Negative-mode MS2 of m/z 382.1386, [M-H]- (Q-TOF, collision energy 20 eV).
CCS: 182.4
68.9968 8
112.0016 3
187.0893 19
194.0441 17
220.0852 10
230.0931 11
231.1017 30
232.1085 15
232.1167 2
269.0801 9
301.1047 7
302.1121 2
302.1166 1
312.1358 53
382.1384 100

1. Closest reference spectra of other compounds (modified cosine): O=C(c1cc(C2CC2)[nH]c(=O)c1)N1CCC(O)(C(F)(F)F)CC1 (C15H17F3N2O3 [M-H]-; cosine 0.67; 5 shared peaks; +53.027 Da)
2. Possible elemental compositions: C18H20F3N3O3 (+0.5 ppm), C14H19F2N9S (+1.7 ppm), C16H31ClNO3PS (+2.1 ppm), C15H29NO6S2 (+5.9 ppm); 100 CHNOPSFCl formulas within 10 ppm
3. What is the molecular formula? C18H20F3N3O3
4. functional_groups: amide; pyridine; furan; trifluoromethyl
5. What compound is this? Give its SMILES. CC(C)C(NC(=O)C(F)(F)F)C(=O)N(Cc1cccnc1)Cc1ccco1
